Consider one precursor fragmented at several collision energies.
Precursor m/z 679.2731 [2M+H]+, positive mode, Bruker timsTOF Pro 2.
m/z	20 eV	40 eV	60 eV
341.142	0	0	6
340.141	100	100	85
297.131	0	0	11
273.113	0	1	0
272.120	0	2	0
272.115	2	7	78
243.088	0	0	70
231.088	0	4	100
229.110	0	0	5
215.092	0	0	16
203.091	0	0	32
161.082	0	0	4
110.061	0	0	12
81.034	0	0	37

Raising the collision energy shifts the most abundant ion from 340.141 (C17H18N5O3+) to 231.088 (C11H11N4O2+).
Fragments: 340.141 C17H18N5O3+, 272.115 C13H14N5O2+, 243.088 C12H11N4O2+, 231.088 C11H11N4O2+, 215.092 C11H11N4O+, 110.061 C6H8NO+, 81.034 C5H5O+
Formula: C17H17N5O3
Smiles: C(c1ccco1)N1CC(C(=O)Nc2cnc3[nH]nc(C)c3c2)CC1=O
